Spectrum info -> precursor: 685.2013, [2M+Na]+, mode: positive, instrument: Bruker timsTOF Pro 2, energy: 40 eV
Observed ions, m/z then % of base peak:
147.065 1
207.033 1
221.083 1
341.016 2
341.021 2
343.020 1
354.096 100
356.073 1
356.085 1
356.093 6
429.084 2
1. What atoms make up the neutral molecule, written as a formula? C15H19F2NO3S
